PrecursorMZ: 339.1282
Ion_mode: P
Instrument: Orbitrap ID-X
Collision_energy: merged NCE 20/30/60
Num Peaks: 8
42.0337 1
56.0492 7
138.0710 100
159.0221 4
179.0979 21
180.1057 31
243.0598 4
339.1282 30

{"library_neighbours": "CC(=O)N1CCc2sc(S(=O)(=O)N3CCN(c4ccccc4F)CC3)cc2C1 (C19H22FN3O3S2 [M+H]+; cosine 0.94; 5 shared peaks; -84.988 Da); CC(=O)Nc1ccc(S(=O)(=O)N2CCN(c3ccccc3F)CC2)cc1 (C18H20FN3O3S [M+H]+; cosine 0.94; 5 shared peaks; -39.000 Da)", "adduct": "[M+H]+", "neutral_mass": "338.1213", "candidate_formulas": "C15H19FN4O2S (-1.0 ppm), C19H24Cl2O (+1.5 ppm), C13H13F3N8 (-1.8 ppm), C7H18ClF3N8O2 (+4.7 ppm); 34 CHNOPSFCl formulas within 5 ppm", "formula": "C15H19FN4O2S", "smiles": "Cc1nn(C)cc1S(=O)(=O)N1CCN(c2ccccc2F)CC1"}
